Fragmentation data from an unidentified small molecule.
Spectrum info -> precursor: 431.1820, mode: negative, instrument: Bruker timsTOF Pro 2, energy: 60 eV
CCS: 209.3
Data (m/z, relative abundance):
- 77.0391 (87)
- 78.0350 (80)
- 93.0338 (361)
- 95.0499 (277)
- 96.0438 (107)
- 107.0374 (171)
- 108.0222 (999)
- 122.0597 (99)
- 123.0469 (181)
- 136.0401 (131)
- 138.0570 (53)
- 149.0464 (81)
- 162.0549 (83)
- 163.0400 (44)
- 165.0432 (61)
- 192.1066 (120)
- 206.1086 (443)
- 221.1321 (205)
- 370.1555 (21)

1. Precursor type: [M+HCOO]-
2. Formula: C21H26N2O5
3. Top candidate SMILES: COc1ccccc1OCC(=O)N1CCC(NC(=O)c2cc(C)oc2C)CC1
